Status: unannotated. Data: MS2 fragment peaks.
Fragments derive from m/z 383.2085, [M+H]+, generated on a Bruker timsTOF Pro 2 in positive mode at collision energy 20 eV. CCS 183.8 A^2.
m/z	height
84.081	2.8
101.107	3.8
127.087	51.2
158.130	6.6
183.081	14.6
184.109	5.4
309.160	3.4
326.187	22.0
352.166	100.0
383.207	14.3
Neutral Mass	382.2005
Precursor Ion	C21H27N4O3+
Fragments	352.166 C20H22N3O3+, 326.187 C19H24N3O2+, 183.081 C13H11O+, 158.130 C7H16N3O+, 127.087 C6H11N2O+
Diagnostic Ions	84.081 = tetrahydropyridinium (piperidine type)
Formula	C21H26N4O3
Name	4-[(methylcarbamoyl)amino]-N-[(3-phenoxyphenyl)methyl]piperidine-1-carboxamide
Smiles	c1ccc(CNC(=O)N2CCC(NC(=O)NC)CC2)cc1Oc1ccccc1
